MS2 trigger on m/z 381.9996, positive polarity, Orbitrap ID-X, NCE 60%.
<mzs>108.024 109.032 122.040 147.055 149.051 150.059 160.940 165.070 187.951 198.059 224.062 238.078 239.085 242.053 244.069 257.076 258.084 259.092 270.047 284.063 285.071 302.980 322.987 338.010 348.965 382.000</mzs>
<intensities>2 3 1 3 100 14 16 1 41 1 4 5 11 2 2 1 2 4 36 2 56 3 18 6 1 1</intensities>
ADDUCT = [M+H]+
FORMULA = C15H10BrF2N3O2
SMILES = Cn1cnc2c(F)c(Nc3ccc(Br)cc3F)c(C(=O)O)cc21
